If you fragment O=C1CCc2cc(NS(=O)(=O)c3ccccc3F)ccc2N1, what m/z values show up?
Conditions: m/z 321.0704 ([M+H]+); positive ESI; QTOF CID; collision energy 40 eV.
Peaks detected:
intense	162.080
moderate	133.076 [C8H9N2+] / 161.071 [C9H9N2O+]
faint	107.073 [C7H9N+] / 117.058 [C8H7N+] / 135.068 [C8H9NO+] / 144.068 [C9H8N2+]
